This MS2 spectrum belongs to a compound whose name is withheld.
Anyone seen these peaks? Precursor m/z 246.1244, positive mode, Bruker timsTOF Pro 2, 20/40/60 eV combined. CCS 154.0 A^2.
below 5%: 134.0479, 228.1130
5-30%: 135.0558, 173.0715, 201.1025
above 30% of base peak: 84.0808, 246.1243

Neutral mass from [M+H]+: 246.1244 - 1.0073 = 245.1171 Da.
The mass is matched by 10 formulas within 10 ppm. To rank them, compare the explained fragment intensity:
C13H15N3O2 +2.8 ppm, 100%
C8H16ClN7 +6.3 ppm, 91%
C8H15F4N3O +8.2 ppm, 80%
Peak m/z 201.1025 is consistent with C12H13N2O+, a subformula of C13H15N3O2 but not of C8H16ClN7.
The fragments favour C13H15N3O2 (+2.8 ppm; RDBE 8).
Interpreting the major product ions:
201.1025 C12H13N2O+, loss of formamide (or NH3 + CO) (CH3NO)
173.0715 C10H9N2O+, loss of C3H7NO
135.0558 C7H7N2O+, loss of C6H9NO
84.0808 C5H10N+, loss of C8H6N2O2
Bond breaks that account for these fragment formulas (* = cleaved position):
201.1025 *CCCCC(*)Nc1nc2ccccc2o1
173.0715 *CCC(*)Nc1nc2ccccc2o1
135.0558 *Nc1nc2ccccc2o1
With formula C13H15N3O2, the structure that explains the spectrum is O=C1NCCCCC1Nc1nc2ccccc2o1.
